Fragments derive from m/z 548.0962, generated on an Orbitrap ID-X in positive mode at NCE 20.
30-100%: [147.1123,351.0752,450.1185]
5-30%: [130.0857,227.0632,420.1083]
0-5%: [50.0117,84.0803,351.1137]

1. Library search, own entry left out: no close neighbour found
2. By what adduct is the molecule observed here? [M+H]+
3. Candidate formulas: C23H20F2N5O5PS (-0.3 ppm), C16H15F6N7O8 (+0.5 ppm), C20H18F4N5O7P (+1.7 ppm), C16H28Cl2FNO14 (+3.4 ppm), C20H31Cl2NO8S2 (+3.9 ppm); 329 CHNOPSFCl formulas within 5 ppm
4. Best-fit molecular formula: C23H20F2N5O5PS
5. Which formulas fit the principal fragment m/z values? 450.1185 C23H18F2N5OS+; 420.1083 C22H16F2N5S+
6. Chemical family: Benzene and substituted derivatives / Phenylpropanes
7. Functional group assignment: nitrile; phosphate; benzene ring; thiazole; aryl fluoride
8. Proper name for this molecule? Fosravuconazole
9. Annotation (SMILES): CC(c1nc(-c2ccc(C#N)cc2)cs1)C(Cn1cncn1)(OCOP(=O)(O)O)c1ccc(F)cc1F
